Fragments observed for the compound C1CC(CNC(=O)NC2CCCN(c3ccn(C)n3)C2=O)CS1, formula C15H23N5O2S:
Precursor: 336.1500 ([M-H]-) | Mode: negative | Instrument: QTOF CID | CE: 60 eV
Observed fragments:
# intense
81.0342, 97.0045, 198.0472
# moderate
94.0397, 96.0570, 211.0534
# faint
95.0509, 165.1173
